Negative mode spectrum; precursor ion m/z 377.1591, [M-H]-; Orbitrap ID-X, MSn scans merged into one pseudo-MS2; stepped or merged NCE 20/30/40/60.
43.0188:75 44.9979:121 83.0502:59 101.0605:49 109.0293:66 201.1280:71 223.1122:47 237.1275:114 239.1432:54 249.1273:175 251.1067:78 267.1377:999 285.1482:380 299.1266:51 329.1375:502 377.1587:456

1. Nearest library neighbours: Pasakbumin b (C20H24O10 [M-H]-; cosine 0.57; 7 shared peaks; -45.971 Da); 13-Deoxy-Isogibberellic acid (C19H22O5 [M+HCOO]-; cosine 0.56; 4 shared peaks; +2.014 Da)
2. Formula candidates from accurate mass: C11H25F3N6O3S (+0.7 ppm), C14H24F2N6O2S (+3.8 ppm), C20H26O7 (-3.9 ppm), C11H28FN4O7P (-4.2 ppm), C16H30N2O4S2 (+4.4 ppm); 43 CHNOPSFCl formulas within 5 ppm
3. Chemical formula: C20H26O7
4. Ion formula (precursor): C20H25O7-
5. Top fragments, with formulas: 329.1375 C19H21O5-, 285.1482 C18H21O3-, 267.1377 C18H19O2-, 251.1067 C17H15O2-, 201.1280 C14H17O-, 109.0293 C6H5O2-, 44.9979 CHO2-, 43.0188 C2H3O-
6. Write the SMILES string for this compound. CC1CC2OCC3(O)CCC(O)C(C14CC(c1ccoc1)OC4=O)C23CO
7. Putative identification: challenge-201
